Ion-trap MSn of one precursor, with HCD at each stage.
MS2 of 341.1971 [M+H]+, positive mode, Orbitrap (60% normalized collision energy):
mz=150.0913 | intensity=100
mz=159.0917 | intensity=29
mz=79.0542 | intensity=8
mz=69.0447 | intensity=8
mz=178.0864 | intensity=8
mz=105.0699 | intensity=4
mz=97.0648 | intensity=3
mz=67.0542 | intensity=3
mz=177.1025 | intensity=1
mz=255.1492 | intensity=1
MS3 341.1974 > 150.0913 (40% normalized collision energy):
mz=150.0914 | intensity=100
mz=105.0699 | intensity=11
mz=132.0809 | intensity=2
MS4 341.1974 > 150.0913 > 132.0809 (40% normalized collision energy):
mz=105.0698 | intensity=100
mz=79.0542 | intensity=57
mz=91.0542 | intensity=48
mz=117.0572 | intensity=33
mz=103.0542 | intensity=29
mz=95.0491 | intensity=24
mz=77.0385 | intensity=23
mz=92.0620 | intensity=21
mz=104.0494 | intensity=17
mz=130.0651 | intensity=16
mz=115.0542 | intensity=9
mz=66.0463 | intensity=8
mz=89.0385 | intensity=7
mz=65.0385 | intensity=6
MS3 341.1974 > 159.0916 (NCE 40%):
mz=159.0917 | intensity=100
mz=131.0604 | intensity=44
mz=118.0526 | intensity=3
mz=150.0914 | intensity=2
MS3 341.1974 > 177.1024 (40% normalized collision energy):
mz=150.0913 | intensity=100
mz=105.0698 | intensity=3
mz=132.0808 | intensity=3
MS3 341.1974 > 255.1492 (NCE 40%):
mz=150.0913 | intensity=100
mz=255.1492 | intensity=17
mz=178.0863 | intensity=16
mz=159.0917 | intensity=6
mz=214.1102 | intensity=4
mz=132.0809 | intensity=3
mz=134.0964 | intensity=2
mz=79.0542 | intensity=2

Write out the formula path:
C19H25N4O2+ -(C10H13N3O)-> C9H12NO+ -(H2O)-> C9H10N+
C19H25N4O2+ -(C9H14N2O2)-> C10H11N2+
C19H25N4O2+ -(C9H12N2O)-> C10H13N2O+
C19H25N4O2+ -(C3H6N2O)-> C16H19N2O+
Q: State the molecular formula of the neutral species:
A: C19H24N4O2
Q: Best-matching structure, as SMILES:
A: O=C(NC1CC(Cn2ccnc2)CC1O)c1cc2c(cn1)CCCC2
